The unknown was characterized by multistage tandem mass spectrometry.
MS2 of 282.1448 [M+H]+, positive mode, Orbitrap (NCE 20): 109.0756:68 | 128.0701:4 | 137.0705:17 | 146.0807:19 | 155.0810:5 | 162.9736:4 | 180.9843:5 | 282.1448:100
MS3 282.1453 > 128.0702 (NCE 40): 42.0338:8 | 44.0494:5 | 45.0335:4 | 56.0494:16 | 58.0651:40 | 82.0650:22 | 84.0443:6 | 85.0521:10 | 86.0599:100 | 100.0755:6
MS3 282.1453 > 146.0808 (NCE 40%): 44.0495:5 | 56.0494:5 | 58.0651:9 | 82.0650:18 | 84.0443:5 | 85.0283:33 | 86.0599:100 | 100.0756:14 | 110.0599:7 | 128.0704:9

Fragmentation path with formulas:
C13H20N3O4+ -(C7H10N2O2)-> C6H10NO2+
C13H20N3O4+ -(C7H8N2O)-> C6H12NO3+
1. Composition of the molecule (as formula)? C13H19N3O4
2. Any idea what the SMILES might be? Cc1n[nH]c(C)c1CC(=O)N1CCOC(CC(=O)O)C1
